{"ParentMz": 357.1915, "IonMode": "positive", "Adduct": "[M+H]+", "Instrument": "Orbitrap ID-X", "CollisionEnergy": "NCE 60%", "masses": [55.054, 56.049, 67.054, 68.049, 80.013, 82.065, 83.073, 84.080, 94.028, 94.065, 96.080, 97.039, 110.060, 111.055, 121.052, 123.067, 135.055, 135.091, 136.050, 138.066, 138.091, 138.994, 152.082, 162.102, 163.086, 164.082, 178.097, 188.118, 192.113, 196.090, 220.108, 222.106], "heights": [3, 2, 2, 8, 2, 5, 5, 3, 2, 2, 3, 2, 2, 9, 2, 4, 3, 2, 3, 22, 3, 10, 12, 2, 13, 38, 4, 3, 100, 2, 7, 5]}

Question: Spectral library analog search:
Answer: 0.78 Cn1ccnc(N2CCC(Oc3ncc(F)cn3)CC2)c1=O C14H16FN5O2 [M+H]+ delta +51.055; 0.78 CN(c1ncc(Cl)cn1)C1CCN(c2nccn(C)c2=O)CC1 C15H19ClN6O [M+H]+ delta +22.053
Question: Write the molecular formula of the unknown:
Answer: C19H24N4O3
Question: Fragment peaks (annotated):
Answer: 192.113 C10H14N3O+, 164.082 C8H10N3O+, 138.066 C6H8N3O+
Question: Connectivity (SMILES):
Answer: COc1ccc(C)cc1NC(=O)C1CCCN(c2ccc(=O)n(C)n2)C1
